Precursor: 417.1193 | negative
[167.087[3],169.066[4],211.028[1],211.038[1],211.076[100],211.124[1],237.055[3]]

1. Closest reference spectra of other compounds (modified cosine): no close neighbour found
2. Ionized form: [M-H]-
3. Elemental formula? C21H22O9
4. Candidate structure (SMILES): O=C(OC1OC(CO)C(O)C(O)C1O)c1c(O)cc(O)cc1C=Cc1ccccc1
5. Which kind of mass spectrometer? Orbitrap ID-X
6. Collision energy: NCE 45
